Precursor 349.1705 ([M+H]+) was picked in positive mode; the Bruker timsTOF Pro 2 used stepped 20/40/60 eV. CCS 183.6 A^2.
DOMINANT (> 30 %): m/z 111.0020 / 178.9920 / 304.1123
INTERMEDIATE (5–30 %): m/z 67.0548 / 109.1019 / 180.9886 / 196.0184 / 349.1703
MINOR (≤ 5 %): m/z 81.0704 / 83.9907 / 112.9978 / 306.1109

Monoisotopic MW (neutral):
348.1620
Formula, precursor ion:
C17H25N4O2S+
Which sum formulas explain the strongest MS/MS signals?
304.1123 C15H18N3O2S+, 178.9920 C7H3N2O2S+, 109.1019 C8H13+
What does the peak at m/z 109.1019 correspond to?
C8H13+
Neutral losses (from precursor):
C2H7N (dimethylamine or ethylamine) to 304.1123
Which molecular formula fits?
C17H24N4O2S
What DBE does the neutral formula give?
8
Functional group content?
amide; tertiary amine; thiazole; pyrimidine
Structure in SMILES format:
CN(C)C1(CNC(=O)c2cnc3sccn3c2=O)CCCCCC1
